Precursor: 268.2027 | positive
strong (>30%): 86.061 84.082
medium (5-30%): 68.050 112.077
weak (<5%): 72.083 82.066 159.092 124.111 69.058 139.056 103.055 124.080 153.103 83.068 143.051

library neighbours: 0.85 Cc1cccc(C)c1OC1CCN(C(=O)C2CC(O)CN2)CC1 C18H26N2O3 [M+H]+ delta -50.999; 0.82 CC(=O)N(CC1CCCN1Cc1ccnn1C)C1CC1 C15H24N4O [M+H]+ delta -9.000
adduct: [M+H]+
formula: C14H25N3O2
diagnostic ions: 84.082 = tetrahydropyridinium (piperidine type)
rdbe: 4
name: 5-[3-(pyrrolidin-1-yl)piperidine-1-carbonyl]pyrrolidin-3-ol
smiles: O=C(C1CC(O)CN1)N1CCCC(N2CCCC2)C1
instrument: Bruker timsTOF Pro 2
collision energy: 60 eV
ccs: 155.8
